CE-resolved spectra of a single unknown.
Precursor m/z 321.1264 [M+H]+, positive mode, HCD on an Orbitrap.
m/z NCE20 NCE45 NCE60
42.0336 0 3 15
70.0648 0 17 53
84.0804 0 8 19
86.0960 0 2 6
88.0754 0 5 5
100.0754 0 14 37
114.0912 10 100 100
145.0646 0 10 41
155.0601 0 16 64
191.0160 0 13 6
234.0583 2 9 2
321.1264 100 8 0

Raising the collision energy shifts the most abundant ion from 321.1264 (C16H21N2O3S+) to 114.0912 (C6H12NO+).
Top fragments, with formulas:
191.0160 C10H7O2S+, 114.0912 C6H12NO+, 100.0754 C5H10NO+, 84.0804 C5H10N+, 70.0648 C4H8N+, 42.0336 C2H4N+
Composition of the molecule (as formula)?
C16H20N2O3S
Chemical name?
N-[2-(morpholin-4-yl)ethyl]naphthalene-2-sulfonamide
Which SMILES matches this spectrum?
O=S(=O)(NCCN1CCOCC1)c1ccc2ccccc2c1
